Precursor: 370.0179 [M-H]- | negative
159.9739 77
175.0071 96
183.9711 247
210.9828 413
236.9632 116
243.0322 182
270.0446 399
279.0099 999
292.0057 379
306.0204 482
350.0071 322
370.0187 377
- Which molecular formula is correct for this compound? C15H12Cl2FN3O3
- PRECURSOR_FORMULA: C15H11Cl2FN3O3-
- MS2 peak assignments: 350.0071 C15H10Cl2N3O3-; 306.0204 C14H10Cl2N3O-; 279.0099 C13H9Cl2N2O-; 243.0322 C13H8ClN2O-; 210.9828 C9H5Cl2N2-
- Which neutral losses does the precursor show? FH (hydrogen fluoride) to 350.0071
- Groups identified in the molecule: carboxylic acid; amide; benzene ring; pyrazole; aryl chloride
- Annotated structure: O=C(O)C(F)C1CN(C(=O)c2cnn(-c3ccc(Cl)cc3Cl)c2)C1
- MS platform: Bruker timsTOF Pro 2
- Collision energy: 20/40/60 eV combined
- CCS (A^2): 191.8
